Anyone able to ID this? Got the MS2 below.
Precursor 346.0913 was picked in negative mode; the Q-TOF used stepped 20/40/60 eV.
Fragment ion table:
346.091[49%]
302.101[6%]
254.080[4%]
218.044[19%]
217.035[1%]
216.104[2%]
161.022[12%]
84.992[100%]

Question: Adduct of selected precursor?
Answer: [M-H]-
Question: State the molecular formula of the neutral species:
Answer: C15H16F3NO5
Question: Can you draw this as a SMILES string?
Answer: O=C(O)CN(C(=O)c1ccc(OC(F)(F)F)cc1)C1CCOCC1
